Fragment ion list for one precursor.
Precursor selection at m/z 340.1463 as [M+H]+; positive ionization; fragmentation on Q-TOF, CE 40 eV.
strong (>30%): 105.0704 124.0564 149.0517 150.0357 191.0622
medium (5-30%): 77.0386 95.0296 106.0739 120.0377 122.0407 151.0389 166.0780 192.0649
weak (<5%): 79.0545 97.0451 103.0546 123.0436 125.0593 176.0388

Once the [M+H]+ adduct is accounted for, M = 340.1463 - 1.0073 = 339.1390 Da.
52 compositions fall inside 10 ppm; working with C19H18FN3O2 (+2.1 ppm; RDBE 12).
Reading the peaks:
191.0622 C10H8FN2O+, loss of C9H11NO
166.0780 C8H9FN3+, loss of C11H10O2
150.0357 C8H5FNO+, loss of C11H14N2O
149.0517 C8H6FN2+, loss of C11H13NO2
124.0564 C7H7FN+, loss of C12H12N2O2
122.0407 C7H5FN+, loss of C12H14N2O2
105.0704 C8H9+, loss of C11H10FN3O2
Fragment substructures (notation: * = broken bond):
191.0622 *C(c1noc(C)n1)c1ccccc1F
150.0357 *C(=O)NC(*)c1ccccc1F
124.0564 *NC(*)c1ccccc1F
122.0407 *NC(*)c1ccccc1F
Final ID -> c1ccc(C(NC(=O)Cc2ccccc2C)c2noc(C)n2)c(F)c1 | C19H18FN3O2
